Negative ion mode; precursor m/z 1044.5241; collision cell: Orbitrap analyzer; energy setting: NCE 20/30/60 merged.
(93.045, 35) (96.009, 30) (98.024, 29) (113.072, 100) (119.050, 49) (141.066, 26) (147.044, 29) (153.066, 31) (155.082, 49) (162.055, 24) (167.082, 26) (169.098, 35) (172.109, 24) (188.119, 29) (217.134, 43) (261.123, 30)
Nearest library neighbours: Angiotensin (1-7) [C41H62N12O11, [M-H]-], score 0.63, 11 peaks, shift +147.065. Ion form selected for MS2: [M-H]-. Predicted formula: C50H71N13O12. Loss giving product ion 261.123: C36H53N11O9. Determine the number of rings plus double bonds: 22. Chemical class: Organic acids and derivatives > Carboxylic acids and derivatives > Amino acids, peptides, and analogues. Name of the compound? Angiotensin ii. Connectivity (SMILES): CCC(C)C(NC(=O)C(Cc1ccc(O)cc1)NC(=O)C(NC(=O)C(CCCN=C(N)N)NC(=O)C(N)CC(=O)O)C(C)C)C(=O)NC(Cc1cnc[nH]1)C(=O)N1CCCC1C(=O)NC(Cc1ccccc1)C(=O)O.
